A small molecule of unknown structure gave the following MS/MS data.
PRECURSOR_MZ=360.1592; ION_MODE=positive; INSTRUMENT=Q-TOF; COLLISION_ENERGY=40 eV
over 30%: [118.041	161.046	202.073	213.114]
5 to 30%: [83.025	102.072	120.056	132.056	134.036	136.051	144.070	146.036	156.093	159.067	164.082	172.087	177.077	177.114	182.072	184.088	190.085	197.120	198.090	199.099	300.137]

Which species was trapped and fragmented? [M+H]+. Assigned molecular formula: C16H18FN7O2. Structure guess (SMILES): Cc1nnc(N2CC(F)CC2CN(C)C(=O)c2nccn3ccnc23)o1.
